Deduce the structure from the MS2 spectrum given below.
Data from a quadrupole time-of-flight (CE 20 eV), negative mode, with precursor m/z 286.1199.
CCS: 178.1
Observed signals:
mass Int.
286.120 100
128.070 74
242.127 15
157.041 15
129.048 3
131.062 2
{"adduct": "[M-H]-", "neutral_mass": "287.1270", "precursor_ion": "C15H16N3O3-", "fragments": "157.041 C9H5N2O-, 128.070 C6H10NO2-", "formula": "C15H17N3O3", "rdbe": "9", "groups": "carboxylic acid; amide; benzene ring; piperidine; imidazole", "smiles": "C1CC(C(=O)O)CCN1C(=O)Cn1cnc2ccccc21"}
